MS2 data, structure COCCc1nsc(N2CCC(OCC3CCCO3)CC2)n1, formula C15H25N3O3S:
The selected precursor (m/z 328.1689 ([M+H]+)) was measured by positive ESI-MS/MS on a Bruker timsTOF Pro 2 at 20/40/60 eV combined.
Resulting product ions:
• 82.066, 0.036
• 86.007, 0.058
• 87.002, 0.051
• 108.069, 0.030
• 109.076, 0.051
• 113.017, 0.069
• 114.038, 0.094
• 140.028, 0.408
• 141.049, 0.073
• 166.044, 0.056
• 172.055, 0.046
• 194.075, 0.327
• 226.102, 0.308
• 296.144, 0.021
• 328.170, 1.000
Ion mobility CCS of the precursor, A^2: 177.4
